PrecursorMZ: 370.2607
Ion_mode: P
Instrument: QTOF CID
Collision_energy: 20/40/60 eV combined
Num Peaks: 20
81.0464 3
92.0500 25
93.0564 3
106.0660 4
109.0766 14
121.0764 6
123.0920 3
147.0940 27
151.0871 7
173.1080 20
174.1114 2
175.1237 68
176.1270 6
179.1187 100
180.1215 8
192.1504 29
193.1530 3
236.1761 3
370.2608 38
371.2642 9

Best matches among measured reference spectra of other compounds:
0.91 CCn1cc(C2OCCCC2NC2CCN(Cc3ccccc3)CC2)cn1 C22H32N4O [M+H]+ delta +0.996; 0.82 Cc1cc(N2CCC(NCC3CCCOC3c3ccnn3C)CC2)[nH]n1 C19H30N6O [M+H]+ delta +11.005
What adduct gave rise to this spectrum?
[M+H]+
Formulas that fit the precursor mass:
C21H31N5O (+1.5 ppm), C18H32FN5O2 (-1.6 ppm), C16H31F4N5 (+5.0 ppm), C21H36FNOS (+8.8 ppm); 19 CHNOPSFCl formulas within 10 ppm
Molecular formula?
C21H31N5O
Formula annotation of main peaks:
192.1504 C11H18N3+; 179.1187 C10H15N2O+; 175.1237 C11H15N2+
Propose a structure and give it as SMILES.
CCn1cc(C2OCCCC2NC2CCN(Cc3ccncc3)CC2)cn1
